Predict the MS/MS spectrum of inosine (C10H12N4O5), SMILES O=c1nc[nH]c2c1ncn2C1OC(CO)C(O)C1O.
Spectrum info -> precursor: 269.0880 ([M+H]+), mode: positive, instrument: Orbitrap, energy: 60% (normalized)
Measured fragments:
Major (over 30%): 137.0454. Moderate (5 to 30%): 119.0349 110.0345 94.0396. Minor (up to 5%): 82.0396 57.0332 55.0288.
